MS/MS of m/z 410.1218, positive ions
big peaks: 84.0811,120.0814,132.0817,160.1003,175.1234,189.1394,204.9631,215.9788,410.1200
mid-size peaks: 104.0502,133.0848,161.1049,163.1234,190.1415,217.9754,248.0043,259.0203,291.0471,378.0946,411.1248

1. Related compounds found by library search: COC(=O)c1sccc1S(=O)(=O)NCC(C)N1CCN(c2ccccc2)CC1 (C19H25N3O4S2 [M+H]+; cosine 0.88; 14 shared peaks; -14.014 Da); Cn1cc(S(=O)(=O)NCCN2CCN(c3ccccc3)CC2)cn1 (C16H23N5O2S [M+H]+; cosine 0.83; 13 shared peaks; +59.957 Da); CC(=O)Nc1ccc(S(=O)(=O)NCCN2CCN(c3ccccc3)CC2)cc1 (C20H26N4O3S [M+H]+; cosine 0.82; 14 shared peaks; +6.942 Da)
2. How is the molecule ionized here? [M+H]+
3. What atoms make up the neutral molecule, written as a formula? C18H23N3O4S2
4. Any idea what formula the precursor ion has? C18H24N3O4S2+
5. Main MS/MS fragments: 215.9788 C7H6NO3S2+, 204.9631 C6H5O4S2+, 189.1394 C12H17N2+, 132.0817 C9H10N+, 84.0811 C5H10N+
6. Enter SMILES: COC(=O)c1sccc1S(=O)(=O)NCCN1CCN(c2ccccc2)CC1
7. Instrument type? Bruker timsTOF Pro 2
8. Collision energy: 40 eV
9. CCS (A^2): 195.9
